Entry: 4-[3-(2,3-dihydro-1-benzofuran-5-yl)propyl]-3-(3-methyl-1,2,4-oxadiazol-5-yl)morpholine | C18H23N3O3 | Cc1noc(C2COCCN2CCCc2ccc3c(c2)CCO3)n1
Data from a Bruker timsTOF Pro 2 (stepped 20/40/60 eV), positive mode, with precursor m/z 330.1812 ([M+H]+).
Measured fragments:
# big peaks, over 30%
100.076 [C5H10NO+], 246.149 [C15H20NO2+]
# mid-size peaks, 5 to 30%
133.065 [C9H9O+], 330.181 [C18H24N3O3+]
# small peaks, up to 5%
70.066 [C4H8N+], 105.070 [C8H9+]
Ion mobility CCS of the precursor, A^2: 174.1
